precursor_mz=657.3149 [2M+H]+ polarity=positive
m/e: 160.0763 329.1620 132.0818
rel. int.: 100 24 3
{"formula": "C17H20N4O3", "smiles": "Cc1noc(C2CC(O)CN2C(=O)c2ccc3c(c2)N(C)CC3)n1", "instrument": "Bruker timsTOF Pro 2", "collision_energy": "40 eV", "ccs": "243.2"}
